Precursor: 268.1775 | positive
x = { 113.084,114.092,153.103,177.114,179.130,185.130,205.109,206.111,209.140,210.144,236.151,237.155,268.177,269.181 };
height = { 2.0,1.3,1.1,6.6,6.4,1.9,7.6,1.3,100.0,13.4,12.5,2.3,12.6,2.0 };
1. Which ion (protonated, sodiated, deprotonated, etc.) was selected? [M+H]+
2. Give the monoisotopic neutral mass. 267.1695
3. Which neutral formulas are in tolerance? C12H21N5O2 (+2.6 ppm), C10H26N3O3P (-3.6 ppm), C11H26ClN3O2 (-4.2 ppm), C7H22ClN9 (+5.8 ppm); 6 CHNOPSFCl formulas within 10 ppm
4. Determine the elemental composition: C12H21N5O2
5. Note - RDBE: 5
6. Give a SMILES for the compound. CNC(=O)C1(COC)CCCN1Cc1nc(C)n[nH]1
7. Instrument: Bruker timsTOF Pro 2
8. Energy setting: 20 eV
9. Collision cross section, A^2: 161.6
